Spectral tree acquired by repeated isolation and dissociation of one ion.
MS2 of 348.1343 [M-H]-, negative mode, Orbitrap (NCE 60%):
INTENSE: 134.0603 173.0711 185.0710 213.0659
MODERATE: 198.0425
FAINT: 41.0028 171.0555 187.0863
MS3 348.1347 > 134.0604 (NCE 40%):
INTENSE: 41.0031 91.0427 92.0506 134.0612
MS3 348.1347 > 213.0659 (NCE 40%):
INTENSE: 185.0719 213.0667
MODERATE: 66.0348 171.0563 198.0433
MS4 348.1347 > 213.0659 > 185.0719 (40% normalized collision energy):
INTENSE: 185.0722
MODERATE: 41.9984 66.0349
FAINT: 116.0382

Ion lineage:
C20H18N3O3- -(C12H10N2O2)-> C8H8NO-
C20H18N3O3- -(C8H9NO)-> C12H9N2O2- -(CO)-> C11H9N2O-
{"formula": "C20H19N3O3", "smiles": "CCc1nc(OCC(=O)Nc2cccc(C(C)=O)c2)c2ccccc2n1"}
